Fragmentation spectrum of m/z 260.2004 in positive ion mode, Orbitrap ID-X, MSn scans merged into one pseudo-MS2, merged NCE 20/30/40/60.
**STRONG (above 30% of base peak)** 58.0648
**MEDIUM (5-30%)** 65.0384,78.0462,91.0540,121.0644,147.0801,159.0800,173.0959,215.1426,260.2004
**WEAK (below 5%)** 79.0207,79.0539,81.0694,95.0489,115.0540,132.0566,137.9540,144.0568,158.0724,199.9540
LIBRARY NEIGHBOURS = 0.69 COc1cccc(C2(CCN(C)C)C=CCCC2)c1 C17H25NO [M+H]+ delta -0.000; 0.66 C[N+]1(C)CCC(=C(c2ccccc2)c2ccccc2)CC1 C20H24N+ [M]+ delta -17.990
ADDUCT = [M+H-H2O]+
FORMULA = C17H27NO2
FRAGMENTS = 147.0801 C10H11O+, 121.0644 C8H9O+, 58.0648 C3H8N+
DIAGNOSTIC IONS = 91.0540 = benzyl/tropylium; 58.0648 = dimethyliminium
SMILES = COc1ccc(C(CN(C)C)C2(O)CCCCC2)cc1
NAME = venlafaxine
